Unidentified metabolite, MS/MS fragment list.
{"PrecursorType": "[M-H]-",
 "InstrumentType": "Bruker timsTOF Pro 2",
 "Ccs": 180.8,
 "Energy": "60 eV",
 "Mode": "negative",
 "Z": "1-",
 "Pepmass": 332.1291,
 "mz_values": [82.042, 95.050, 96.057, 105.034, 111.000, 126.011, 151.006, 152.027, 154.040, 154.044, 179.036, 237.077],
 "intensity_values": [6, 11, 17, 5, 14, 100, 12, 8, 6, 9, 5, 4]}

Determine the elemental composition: C16H20ClN5O
Any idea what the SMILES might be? CCNc1ccc(Cl)cc1C(=O)NC1CCc2nc(C)nn2C1
